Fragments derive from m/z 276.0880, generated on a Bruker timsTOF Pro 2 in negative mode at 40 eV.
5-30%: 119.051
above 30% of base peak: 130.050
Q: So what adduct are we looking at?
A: [M-H]-
Q: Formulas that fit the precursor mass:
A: C14H15NO5 (+0.9 ppm), C9H18F3NO3S (-2.4 ppm), C7H13ClFN9 (-4.9 ppm), C8H17F2NO7 (-7.3 ppm), C12H12FN5O2 (-8.0 ppm); 22 CHNOPSFCl formulas within 10 ppm
Q: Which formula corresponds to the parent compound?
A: C14H15NO5
Q: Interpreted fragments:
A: 130.050 C5H8NO3-, 119.051 C8H7O-
Q: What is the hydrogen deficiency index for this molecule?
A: 8
Q: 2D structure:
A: O=C(O)C1CN(C(=O)C2COc3ccccc32)CCO1
